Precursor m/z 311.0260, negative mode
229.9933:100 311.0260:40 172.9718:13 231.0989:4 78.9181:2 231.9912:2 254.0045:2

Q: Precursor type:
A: [M-H]-
Q: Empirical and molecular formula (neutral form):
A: C10H13BrN6O
Q: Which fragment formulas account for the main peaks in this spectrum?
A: 231.0989 C10H11N6O-; 229.9933 C7H9BrN3O-; 172.9718 C5H6BrN2-
Q: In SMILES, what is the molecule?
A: CCc1n[nH]c(C(=O)N(C)Cc2nnc[nH]2)c1Br
Q: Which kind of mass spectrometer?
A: Bruker timsTOF Pro 2
Q: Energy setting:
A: 20 eV
Q: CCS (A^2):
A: 171.2
